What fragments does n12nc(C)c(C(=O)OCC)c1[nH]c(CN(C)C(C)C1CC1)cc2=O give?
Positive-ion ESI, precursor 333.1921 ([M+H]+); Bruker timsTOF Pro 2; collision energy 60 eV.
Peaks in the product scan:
          m/z    intensidad
      78.0339           130
      93.0450           240
     106.0654           235
     107.0615           131
     134.0353           182
     134.0716           779
     162.0666           999
     164.0824           141
CCS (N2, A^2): 181.3
